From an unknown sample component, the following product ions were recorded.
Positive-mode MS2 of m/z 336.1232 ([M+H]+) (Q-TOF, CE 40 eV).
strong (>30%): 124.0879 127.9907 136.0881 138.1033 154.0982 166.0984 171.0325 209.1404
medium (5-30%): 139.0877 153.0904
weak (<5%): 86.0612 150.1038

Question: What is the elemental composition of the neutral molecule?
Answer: C15H18ClN5O2
Question: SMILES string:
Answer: c1cnc(N(C)C)nc1C1CN(C(=O)c2cc(Cl)c[nH]2)CCO1
Question: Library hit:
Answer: 4-[4-(4-chloro-1H-pyrrole-2-carbonyl)morpholin-2-yl]-N,N-dimethylpyrimidin-2-amine
